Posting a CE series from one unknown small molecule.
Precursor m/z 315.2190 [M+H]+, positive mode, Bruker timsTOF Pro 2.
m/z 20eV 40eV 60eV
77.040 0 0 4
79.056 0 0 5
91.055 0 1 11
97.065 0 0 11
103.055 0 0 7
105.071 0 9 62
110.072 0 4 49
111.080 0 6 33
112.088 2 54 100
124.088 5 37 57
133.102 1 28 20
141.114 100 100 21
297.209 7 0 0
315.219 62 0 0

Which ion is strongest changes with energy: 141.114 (C6H13N4+) at the low end, 112.088 (C5H10N3+) at the high end.
{"fragments": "141.114 C6H13N4+; 133.102 C10H13+; 124.088 C6H10N3+; 112.088 C5H10N3+; 111.080 C7H11O+; 110.072 C5H8N3+; 105.071 C8H9+; 91.055 C7H7+", "formula": "C18H26N4O", "smiles": "c1cc(C(C)CC(=O)NCC(C)c2nncn2C)ccc1CC"}
